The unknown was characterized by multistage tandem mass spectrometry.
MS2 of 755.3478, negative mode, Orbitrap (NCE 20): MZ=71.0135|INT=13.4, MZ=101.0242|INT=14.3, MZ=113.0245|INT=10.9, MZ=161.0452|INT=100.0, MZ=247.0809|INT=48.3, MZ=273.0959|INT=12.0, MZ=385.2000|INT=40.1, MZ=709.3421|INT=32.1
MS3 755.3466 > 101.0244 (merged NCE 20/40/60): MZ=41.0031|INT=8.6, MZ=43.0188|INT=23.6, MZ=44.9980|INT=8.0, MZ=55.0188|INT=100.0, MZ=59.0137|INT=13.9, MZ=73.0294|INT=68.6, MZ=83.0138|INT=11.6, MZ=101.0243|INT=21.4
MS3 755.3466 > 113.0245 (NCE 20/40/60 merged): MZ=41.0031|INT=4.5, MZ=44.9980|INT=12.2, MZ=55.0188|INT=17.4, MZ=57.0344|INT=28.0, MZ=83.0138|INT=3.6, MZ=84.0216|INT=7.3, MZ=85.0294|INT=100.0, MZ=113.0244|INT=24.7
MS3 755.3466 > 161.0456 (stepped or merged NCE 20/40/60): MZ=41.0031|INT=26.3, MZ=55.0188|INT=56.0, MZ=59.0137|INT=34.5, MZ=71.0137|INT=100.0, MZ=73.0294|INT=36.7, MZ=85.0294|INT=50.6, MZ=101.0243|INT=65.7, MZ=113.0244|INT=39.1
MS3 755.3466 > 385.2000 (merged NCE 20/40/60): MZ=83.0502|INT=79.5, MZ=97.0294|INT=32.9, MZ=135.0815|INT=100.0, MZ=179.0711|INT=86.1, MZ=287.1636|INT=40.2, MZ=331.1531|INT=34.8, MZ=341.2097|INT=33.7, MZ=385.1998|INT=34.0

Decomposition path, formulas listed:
C37H55O16- -(C33H50O13)-> C4H5O3-
C37H55O16- -(C32H50O13)-> C5H5O3-
C37H55O16- -(C31H46O11)-> C6H9O5-
C37H55O16- -(C14H26O11)-> C23H29O5-
ADDUCT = [M+HCOO]-
FORMULA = C36H54O14
SMILES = COC1CC(OC2CCC3(C=O)C4CCC5(C)C(C6=CC(=O)OC6)CCC5(O)C4CCC3(O)C2)OC(C)C1OC1OC(CO)C(O)C(O)C1O
NAME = Strophanthin K
REPORTED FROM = Strophanthus kombe, Adonis tianschanica, Adonis mongolica
